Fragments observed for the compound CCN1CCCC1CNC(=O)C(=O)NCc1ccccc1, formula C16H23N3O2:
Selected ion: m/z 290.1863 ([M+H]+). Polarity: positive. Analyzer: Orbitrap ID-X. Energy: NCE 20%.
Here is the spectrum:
strong (>30%): 290.186 [C16H24N3O2+]
medium (5-30%): 112.112 [C7H14N+] 155.118 [C8H15N2O+]
